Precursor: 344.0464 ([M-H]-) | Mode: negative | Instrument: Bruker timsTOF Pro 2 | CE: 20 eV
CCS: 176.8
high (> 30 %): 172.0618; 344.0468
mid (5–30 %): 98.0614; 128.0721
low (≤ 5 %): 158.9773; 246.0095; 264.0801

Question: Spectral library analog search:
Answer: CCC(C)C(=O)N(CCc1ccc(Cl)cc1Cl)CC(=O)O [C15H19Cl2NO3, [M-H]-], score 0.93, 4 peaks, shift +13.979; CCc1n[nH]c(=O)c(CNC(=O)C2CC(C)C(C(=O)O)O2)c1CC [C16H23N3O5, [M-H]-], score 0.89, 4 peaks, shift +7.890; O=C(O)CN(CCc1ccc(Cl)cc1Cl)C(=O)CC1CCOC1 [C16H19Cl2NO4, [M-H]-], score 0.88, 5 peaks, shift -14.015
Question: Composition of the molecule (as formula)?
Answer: C15H17Cl2NO4
Question: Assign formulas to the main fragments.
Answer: 264.0801 C14H15ClNO2-, 246.0095 C10H10Cl2NO2-, 172.0618 C7H10NO4-, 128.0721 C6H10NO2-, 98.0614 C5H8NO-
Question: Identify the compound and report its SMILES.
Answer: O=C(O)CN(CCc1ccc(Cl)cc1Cl)C(=O)C1CCOC1
